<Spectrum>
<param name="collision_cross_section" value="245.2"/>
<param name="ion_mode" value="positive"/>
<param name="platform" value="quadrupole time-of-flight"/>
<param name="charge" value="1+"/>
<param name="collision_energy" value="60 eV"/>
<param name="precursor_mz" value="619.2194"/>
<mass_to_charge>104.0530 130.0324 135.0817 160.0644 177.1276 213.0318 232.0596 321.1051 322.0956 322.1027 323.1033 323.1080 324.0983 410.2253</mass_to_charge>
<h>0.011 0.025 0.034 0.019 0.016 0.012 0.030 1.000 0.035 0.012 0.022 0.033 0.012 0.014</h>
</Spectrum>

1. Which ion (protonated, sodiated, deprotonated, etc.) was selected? [2M+Na]+
2. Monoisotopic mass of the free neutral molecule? 298.1151
3. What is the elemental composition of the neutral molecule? C14H19FN2O2S
4. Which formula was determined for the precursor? C28H38F2N4NaO4S2+
5. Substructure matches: methoxy, urea, thioether, benzene ring, aryl fluoride
6. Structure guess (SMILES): COC(CNC(=O)N1CCSCC1)c1ccc(F)cc1
